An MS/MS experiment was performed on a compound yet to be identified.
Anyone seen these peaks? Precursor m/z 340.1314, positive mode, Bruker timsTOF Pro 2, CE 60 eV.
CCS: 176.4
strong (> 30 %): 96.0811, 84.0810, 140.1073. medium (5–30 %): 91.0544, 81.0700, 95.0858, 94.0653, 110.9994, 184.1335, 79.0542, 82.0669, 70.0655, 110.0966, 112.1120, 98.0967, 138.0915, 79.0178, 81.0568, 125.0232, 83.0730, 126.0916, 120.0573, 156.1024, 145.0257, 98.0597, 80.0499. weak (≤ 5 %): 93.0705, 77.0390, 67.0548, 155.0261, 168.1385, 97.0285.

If [M+H]+ is correct, the neutral compound is 340.1314 - 1.0073 = 339.1241 Da.
Formula: C17H22ClNO4, +1.1 ppm, RDBE 7 (one of 59 candidates at 10 ppm).
Main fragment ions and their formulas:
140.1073 C8H14NO+, loss of C9H9ClO3
96.0811 C6H10N+, loss of C11H13ClO4
91.0544 C7H7+, loss of C10H16ClNO4
84.0810 C5H10N+, loss of C12H13ClO4; tetrahydropyridinium (piperidine type)
81.0700 C6H9+, loss of C11H14ClNO4
Cleavage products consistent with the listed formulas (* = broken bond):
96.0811 *CC1CCCN(*)C1
84.0810 *C1CCCN(*)C1
Pretty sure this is CC(Oc1ccccc1Cl)C(=O)N1CCCC(CCC(=O)O)C1 - formula checks out as C17H22ClNO4.
